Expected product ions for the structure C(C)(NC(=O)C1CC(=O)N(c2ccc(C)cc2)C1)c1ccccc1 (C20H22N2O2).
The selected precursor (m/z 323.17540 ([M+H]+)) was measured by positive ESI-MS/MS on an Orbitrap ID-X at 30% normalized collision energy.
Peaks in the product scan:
W ≤ 5 %: m/z 100.03891 [C4H6NO2+]
M 5–30 %: m/z 219.11298 [C12H15N2O2+]
S > 30 %: m/z 105.06950 [C8H9+],120.08042 [C8H10N+]
